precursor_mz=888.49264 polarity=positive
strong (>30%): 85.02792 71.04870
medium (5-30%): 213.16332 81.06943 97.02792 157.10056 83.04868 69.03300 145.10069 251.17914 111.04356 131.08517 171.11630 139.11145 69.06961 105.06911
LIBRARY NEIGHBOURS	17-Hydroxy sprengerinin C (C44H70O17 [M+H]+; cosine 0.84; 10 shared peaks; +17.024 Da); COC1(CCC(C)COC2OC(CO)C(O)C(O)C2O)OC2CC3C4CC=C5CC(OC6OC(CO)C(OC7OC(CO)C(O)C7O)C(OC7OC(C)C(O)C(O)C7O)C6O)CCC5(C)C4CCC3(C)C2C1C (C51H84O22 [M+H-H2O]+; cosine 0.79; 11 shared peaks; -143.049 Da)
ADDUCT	[M+NH4]+
FORMULA	C44H70O17
PRECURSOR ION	C44H74NO17+
CLASS	Lipids and lipid-like molecules / Steroids and steroid derivatives
NP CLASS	Terpenoids / Steroids
SMILES	CC1CCC2(OC1)OC1CC3C4CC=C5CC(OC6OC(CO)C(OC7OC(CO)C(O)C7O)C(O)C6OC6OC(C)C(O)C(O)C6O)CCC5(C)C4CCC3(C)C1(O)C2C
NAME	PolyphyllinH
REPORTED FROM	Paris polyphylla, Paris mairei
INSTRUMENT	Orbitrap ID-X
COLLISION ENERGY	60% (normalized)
